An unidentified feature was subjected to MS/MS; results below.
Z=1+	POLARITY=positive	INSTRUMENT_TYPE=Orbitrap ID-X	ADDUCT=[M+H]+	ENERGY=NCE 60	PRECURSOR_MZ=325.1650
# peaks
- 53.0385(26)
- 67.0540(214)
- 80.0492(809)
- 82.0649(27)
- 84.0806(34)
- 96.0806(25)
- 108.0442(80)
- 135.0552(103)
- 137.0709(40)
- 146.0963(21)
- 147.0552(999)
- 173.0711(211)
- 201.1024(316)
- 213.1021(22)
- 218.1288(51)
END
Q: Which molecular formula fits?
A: C18H20N4O2
Q: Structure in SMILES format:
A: O=C(Cn1cccc1)NCC1CCCN1c1nc2ccccc2o1
